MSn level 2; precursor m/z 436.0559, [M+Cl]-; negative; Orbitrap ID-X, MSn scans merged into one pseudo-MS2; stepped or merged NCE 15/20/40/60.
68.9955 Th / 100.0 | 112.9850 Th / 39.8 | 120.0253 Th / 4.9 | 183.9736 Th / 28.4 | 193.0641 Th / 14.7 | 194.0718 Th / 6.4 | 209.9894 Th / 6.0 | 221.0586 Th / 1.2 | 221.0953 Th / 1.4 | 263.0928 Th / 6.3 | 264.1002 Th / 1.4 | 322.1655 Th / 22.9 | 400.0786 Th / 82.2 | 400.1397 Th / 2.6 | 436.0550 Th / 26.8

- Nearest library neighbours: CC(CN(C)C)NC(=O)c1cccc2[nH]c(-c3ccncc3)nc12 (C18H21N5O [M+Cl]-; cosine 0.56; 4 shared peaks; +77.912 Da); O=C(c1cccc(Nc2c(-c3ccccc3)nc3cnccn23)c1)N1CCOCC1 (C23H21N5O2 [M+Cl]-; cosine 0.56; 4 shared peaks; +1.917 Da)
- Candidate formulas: C19H17ClFN5S (-3.1 ppm), C13H25Cl2N5OS2 (-3.1 ppm), C12H16N7O7P (+4.0 ppm), C13H24ClN3O5S2 (+4.8 ppm); 92 CHNOPSFCl formulas within 5 ppm
- Give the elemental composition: C19H17ClFN5S
- Formula, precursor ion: C19H17Cl2FN5S-
- Which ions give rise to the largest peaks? 400.0786 C19H16ClFN5S-, 209.9894 C8H5ClN3S-, 183.9736 C6H3ClN3S-, 120.0253 C7H3FN-
- Write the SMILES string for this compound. N#Cc1cc(CN2CCC(Nc3ncnc4sc(Cl)cc34)CC2)ccc1F
